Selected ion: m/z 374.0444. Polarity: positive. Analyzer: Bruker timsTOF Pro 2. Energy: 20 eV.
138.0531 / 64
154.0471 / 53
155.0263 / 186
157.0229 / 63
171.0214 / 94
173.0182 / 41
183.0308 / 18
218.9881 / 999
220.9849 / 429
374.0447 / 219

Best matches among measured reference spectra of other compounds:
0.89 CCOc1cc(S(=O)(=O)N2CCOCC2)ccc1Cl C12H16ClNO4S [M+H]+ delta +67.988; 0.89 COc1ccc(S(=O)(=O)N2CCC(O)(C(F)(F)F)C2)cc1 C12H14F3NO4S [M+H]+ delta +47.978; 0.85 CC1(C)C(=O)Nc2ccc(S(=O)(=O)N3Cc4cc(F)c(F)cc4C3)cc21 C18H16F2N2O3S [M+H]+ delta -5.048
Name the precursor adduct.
[M+H]+
State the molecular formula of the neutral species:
C13H15ClF3NO4S
Interpreted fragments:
218.9881 C8H8ClO3S+, 155.0263 C8H8ClO+, 154.0471 C5H7F3NO+, 138.0531 C5H7F3N+
Compute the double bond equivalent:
5
Which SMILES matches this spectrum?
COc1cc(C)c(S(=O)(=O)N2CCC(O)(C(F)(F)F)C2)cc1Cl
